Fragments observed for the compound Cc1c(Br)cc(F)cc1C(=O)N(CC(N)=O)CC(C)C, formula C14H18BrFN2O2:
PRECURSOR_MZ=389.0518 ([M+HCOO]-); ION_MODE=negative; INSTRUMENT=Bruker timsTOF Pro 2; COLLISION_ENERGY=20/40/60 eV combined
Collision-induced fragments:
<mz_values>78.9176 98.0102 155.0822 220.1149 300.0402 343.0458 344.0397</mz_values>
<intensity_values>57 19 89 2 56 100 2</intensity_values>
Collision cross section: 190.8
